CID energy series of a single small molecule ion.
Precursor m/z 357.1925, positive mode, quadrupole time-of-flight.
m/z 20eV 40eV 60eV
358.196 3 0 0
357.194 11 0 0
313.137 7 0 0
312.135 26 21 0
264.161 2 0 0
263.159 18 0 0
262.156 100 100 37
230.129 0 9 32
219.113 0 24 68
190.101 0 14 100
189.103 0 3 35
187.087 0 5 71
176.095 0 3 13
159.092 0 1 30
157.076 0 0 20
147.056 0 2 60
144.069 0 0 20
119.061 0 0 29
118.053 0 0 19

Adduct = [M+H]+
Fragments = 312.135 C17H18N3O3+, 262.156 C14H20N3O2+, 230.129 C13H16N3O+, 219.113 C12H15N2O2+, 189.103 C11H13N2O+, 187.087 C11H11N2O+, 176.095 C10H12N2O+, 159.092 C10H11N2+
Formula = C19H24N4O3
Smiles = COC1CC(COc2cccnc2)N(c2ccc(C(=O)N(C)C)cn2)C1
